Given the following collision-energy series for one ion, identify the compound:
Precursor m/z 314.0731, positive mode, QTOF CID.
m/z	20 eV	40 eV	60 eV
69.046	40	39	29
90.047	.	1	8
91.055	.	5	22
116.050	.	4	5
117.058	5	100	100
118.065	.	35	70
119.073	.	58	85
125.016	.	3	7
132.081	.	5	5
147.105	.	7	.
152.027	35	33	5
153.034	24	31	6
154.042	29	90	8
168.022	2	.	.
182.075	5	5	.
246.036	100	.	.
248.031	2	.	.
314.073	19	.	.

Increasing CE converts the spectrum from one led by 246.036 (C10H13ClNO2S+) to one led by 117.058 (C8H7N+).
Ionized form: [M+H]+
MolecularFormula: C13H16ClN3O2S
Top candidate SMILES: C(NS(=O)(=O)CC)C(c1ccc(Cl)cc1)n1ccnc1
What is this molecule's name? N-[2-(4-chlorophenyl)-2-(1H-imidazol-1-yl)ethyl]ethane-1-sulfonamide
